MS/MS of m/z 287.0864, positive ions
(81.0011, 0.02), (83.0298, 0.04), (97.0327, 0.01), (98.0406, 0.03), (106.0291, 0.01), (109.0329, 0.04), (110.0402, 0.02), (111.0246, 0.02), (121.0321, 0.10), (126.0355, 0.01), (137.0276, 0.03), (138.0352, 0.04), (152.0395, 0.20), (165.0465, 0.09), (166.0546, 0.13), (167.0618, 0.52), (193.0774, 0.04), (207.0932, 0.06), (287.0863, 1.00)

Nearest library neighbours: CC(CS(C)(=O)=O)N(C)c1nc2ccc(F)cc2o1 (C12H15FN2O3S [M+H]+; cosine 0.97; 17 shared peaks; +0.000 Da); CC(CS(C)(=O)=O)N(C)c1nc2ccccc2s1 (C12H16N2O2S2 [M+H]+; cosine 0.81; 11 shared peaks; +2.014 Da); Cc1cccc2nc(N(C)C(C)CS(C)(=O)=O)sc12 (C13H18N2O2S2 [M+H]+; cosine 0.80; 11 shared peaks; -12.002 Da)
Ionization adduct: [M+H]+
Molecular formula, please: C12H15FN2O3S
Formula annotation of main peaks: 167.0618 C8H8FN2O+; 165.0465 C8H6FN2O+; 121.0321 C4H9O2S+
Interpret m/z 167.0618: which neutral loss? C4H8O2S
double_bond_equivalents: 6
What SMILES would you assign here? CC(CS(C)(=O)=O)N(C)c1nc2c(F)cccc2o1
Instrument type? Bruker timsTOF Pro 2
Collision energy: 20/40/60 eV combined
Collision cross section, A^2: 157.6
